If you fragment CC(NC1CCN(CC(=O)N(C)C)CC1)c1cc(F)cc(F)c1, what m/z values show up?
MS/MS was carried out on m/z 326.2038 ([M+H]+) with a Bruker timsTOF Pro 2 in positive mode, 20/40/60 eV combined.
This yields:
strong (>30%): 326.204 [C17H26F2N3O+] 169.134 [C9H17N2O+] 96.081 [C6H10N+]
medium (5-30%): 253.152 [C14H19F2N2+] 210.109 [C12H14F2N+] 141.052 [C8H7F2+] 124.076 [C7H10NO+] 121.045 115.087 [C5H11N2O+] 101.039 [C8H5+] 70.066 [C4H8N+]
weak (<5%): 98.097 [C6H12N+]
CCS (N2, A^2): 176.5
